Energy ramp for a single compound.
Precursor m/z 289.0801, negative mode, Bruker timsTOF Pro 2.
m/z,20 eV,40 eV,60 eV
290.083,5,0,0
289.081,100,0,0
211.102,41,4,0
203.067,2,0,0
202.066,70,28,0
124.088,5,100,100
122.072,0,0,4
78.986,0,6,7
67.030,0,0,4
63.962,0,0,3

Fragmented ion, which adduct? [M-H]-. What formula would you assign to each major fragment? 211.102 C9H15N4S-. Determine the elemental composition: C10H18N4O2S2. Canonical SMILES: CCc1nsc(NC2CCN(S(C)(=O)=O)CC2)n1. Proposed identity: N-(3-ethyl-1,2,4-thiadiazol-5-yl)-1-methanesulfonylpiperidin-4-amine.
